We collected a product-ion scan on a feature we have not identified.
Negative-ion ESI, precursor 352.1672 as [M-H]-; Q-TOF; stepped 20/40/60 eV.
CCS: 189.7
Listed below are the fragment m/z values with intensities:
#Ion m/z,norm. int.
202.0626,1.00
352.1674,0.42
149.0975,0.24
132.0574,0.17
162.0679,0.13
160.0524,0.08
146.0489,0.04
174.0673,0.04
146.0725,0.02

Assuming [M-H]-, what neutral mass results? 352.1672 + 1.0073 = 353.1745 Da.
10 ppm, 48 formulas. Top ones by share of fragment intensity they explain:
C13H23N9OS -0.4 ppm, 100%
C20H23N3O3 +1.5 ppm, 100%
C17H24FN3O4 -1.7 ppm, 100%
C18H28NO4P -3.2 ppm, 100%
Candidate C20H23N3O3 preferred (+1.5 ppm, RDBE 11); candidates such as C13H23N9OS achieve the same coverage only with more heteroatom kinds.
Diagnostic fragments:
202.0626 C10H8N3O2-, loss of C10H14O
174.0673 C9H8N3O-, loss of C11H14O2
162.0679 C8H8N3O-, loss of C12H14O2
160.0524 C8H6N3O-, loss of C12H16O2
149.0975 C10H13O-, loss of C10H9N3O2
146.0489 C8H6N2O-, loss of C12H16NO2
132.0574 C7H6N3-, loss of C13H16O3
Bond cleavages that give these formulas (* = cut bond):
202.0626 *CC(=O)N1CC(=O)Nc2c(C)ccnc21
162.0679 *N1CC(=O)Nc2c(C)ccnc21
160.0524 *N1CC(=O)Nc2c(C)ccnc21
149.0975 *Oc1ccccc1C(C)CC
We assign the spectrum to 4-{2-[2-(butan-2-yl)phenoxy]acetyl}-8-methyl-1H,2H,3H,4H-pyrido[2,3-b]pyrazin-2-one, formula C20H23N3O3, SMILES CCC(C)c1ccccc1OCC(=O)N1CC(=O)Nc2c(C)ccnc21.
